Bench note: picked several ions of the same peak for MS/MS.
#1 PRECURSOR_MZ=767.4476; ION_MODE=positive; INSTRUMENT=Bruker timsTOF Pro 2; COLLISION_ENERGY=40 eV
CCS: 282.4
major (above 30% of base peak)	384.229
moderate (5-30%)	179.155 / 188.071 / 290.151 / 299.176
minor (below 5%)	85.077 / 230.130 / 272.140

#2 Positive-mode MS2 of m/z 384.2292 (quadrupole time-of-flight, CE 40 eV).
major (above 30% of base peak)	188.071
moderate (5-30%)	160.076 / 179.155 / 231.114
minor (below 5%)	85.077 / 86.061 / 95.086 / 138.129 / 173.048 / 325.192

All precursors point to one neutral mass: 383.2202 from 767.4476 as [2M+H]+, 383.2219 from 384.2292 as [M+H]+.
Anyone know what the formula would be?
C22H29N3O3
Fragmentation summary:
from the [M+H]+ precursor, 231.114 C13H15N2O2+, 188.071 C11H10NO2+, 179.155 C11H19N2+, 160.076 C10H10NO+, 95.086 C7H11+
Annotated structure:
CC(=O)N1CCN(C(=O)c2ccc3c(c2)NC(=O)C3(C)C)CC12CCCCC2
